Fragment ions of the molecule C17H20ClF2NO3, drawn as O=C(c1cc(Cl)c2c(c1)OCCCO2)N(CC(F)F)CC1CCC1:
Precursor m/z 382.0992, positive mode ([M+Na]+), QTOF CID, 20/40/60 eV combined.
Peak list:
above 30% of base peak: m/z 340.1110 [C17H20ClFNO3+] 382.0998 [C17H20ClF2NNaO3+] 272.0489 [C13H9F2NNaO2+]
5-30%: m/z 211.0154 320.1063 [C15H17F2NNaO3+]
below 5%: m/z 182.9853
